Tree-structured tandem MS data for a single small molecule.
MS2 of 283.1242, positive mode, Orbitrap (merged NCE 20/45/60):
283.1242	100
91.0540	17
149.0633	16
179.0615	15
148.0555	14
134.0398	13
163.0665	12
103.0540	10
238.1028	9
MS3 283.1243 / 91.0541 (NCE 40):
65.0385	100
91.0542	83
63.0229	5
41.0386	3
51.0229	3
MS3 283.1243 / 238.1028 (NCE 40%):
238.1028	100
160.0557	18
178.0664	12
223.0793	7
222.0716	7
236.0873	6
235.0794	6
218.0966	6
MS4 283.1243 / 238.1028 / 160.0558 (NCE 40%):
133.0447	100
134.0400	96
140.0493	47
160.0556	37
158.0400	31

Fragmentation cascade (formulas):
C17H16FN2O+, minus C10H9FN2O gives C7H7+
C17H16FN2O+, minus CH3NO gives C16H13FN+, minus C6H6 gives C10H7FN+
Adduct: [M+H]+
Formula: C17H15FN2O
Smiles: CC1=NC(Cc2ccccc2)C(=O)Nc2ccc(F)cc21
